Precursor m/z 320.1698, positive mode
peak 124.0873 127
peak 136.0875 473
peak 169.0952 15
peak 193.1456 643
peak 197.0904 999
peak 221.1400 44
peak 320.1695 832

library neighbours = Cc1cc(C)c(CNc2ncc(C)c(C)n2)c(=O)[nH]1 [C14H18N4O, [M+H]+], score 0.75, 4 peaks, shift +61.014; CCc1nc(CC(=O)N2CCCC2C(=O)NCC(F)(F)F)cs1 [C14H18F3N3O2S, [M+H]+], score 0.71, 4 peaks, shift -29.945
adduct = [M+H]+
formula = C13H20F3N5O
fragments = 221.1400 C11H17N4O+, 197.0904 C7H12F3N2O+, 136.0875 C7H10N3+, 124.0873 C6H10N3+
rdbe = 5
smiles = CC(C(=O)NCC(F)(F)F)N(C)Cc1nnc(C2CC2)n1C
instrument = Bruker timsTOF Pro 2
collision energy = 20 eV
ccs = 171.8
